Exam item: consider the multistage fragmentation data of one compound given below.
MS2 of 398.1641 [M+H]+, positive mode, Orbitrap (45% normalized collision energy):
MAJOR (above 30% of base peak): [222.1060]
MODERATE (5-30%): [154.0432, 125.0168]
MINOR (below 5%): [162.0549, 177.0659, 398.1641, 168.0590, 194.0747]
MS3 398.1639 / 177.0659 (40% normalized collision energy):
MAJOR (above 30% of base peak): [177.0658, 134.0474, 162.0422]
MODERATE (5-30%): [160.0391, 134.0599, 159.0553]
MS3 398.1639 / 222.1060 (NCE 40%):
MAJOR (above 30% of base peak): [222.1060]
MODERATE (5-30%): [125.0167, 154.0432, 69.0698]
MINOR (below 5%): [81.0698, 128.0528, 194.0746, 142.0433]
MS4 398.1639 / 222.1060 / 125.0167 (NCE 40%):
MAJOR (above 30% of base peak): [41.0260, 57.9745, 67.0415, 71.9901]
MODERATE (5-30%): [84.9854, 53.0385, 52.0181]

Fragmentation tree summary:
C20H24N5O2S+, minus C11H15N3S gives C9H9N2O2+
C20H24N5O2S+, minus C9H8N2O2 gives C11H16N3S+, minus C6H11N gives C5H5N2S+
Formula: C20H23N5O2S
Smiles: C1CC1c1nnc(N2CCC(Cn3cnc4cc(OC)ccc4c3=O)CC2)s1
